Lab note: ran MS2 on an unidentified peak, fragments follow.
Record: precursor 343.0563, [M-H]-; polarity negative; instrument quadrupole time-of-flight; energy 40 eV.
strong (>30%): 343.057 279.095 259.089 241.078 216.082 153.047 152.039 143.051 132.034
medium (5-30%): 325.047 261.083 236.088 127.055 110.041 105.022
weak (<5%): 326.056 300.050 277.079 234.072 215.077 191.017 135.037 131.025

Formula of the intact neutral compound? C17H13FN2O3S
Give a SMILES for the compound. S(=O)(=O)(Nc1ccc(C(N)=O)cc1F)c1cccc2ccccc12
